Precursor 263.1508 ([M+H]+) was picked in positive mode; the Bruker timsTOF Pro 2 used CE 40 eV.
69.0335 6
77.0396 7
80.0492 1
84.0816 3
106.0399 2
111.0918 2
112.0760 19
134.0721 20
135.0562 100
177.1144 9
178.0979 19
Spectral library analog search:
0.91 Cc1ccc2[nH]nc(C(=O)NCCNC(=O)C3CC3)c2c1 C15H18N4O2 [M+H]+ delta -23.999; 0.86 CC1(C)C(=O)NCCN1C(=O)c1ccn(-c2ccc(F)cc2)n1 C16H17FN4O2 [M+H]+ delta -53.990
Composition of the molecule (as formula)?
C13H18N4O2
Best-matching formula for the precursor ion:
C13H19N4O2+
Can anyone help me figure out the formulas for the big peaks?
178.0979 C9H12N3O+, 177.1144 C9H13N4+, 135.0562 C7H7N2O+, 134.0721 C7H8N3+, 112.0760 C6H10NO+, 69.0335 C4H5O+
Best-matching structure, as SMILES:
CC1(C)C(=O)NCCN1C(=O)c1n[nH]c2c1CCC2
